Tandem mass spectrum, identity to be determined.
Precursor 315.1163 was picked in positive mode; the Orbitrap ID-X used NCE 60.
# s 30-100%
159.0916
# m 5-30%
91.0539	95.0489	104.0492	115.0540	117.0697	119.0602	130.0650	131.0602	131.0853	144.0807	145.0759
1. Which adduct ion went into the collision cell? [M+H]+
2. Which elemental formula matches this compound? C17H18N2O2S
3. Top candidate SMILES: Cc1ccc(S(=O)(=O)NN=C(c2ccccc2)C2CC2)cc1
